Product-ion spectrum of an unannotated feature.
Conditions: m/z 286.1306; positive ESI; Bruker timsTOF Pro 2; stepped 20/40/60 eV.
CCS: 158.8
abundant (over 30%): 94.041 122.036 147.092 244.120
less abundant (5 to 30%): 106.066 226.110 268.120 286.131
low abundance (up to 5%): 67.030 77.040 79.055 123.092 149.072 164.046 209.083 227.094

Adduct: [M+H]+
Molecular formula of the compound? C14H15N5O2
So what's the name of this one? 3-amino-N-(3-acetamido-2-methylphenyl)pyrazine-2-carboxamide
Any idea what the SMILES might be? CC(=O)Nc1cccc(NC(=O)c2nccnc2N)c1C
